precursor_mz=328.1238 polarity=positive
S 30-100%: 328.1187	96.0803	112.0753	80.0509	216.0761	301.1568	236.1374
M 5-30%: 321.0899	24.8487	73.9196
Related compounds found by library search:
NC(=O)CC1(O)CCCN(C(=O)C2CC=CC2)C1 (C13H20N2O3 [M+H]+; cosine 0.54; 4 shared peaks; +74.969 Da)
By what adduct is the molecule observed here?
[M+Na]+
Calculate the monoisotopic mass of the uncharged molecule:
305.1340
Give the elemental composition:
C16H17F2N3O
Fragment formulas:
112.0753 C6H10NO+; 96.0803 C6H10N+
Name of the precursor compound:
2-(3,4-difluorophenyl)-1-[2-(1H-pyrazol-4-yl)piperidin-1-yl]ethan-1-one
Output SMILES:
c1[nH]ncc1C1CCCCN1C(=O)Cc1ccc(F)c(F)c1
MS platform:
Bruker timsTOF Pro 2
Collision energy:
20/40/60 eV combined
Collision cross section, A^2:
182.3
